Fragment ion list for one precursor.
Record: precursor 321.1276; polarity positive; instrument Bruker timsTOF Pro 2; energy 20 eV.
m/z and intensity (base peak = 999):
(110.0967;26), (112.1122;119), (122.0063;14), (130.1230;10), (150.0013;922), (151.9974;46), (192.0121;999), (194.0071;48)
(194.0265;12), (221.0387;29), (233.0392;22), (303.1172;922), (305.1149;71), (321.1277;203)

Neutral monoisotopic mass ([M+H]+): 321.1276 - 1.0073 = 320.1203 Da
Accurate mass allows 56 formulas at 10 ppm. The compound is C16H20N2O3S (+2.7 ppm, 8 rings plus double bonds).
Fragments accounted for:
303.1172 C16H19N2O2S+, loss of water (H2O)
192.0121 C9H6NO2S+, loss of C7H15NO
150.0013 C7H4NOS+, loss of C9H17NO2
112.1122 C7H14N+, loss of C9H7NO3S
Observed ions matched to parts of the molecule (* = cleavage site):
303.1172 *C(C)(C)C1CCN(C(=O)c2c(-c3cccs3)noc2C)C1
192.0121 *C(=O)c1c(-c2cccs2)noc1C
150.0013 *c1onc(-c2cccs2)c1*
112.1122 *N1CCC(C(*)(C)C)C1
Correct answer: Cc1onc(-c2cccs2)c1C(=O)N1CCC(C(C)(C)O)C1 with formula C16H20N2O3S
